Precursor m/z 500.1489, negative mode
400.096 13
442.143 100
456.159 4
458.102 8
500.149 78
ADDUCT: [M-H]-
NEUTRAL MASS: 501.1570
FORMULA: C24H27N3O7S
NEUTRAL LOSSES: C3H6 (propene) to 458.102
GROUPS: carboxylic acid; aniline nitrogen; sulfonamide; benzene ring; piperazine
SMILES: C(Oc1cc(N2CCN(S(=O)(=O)c3ccc(OC(C)C)cc3)CC2)ccc1-c1ncco1)C(=O)O
NAME: Asapiprant
INSTRUMENT: Orbitrap ID-X
COLLISION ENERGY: NCE 20%
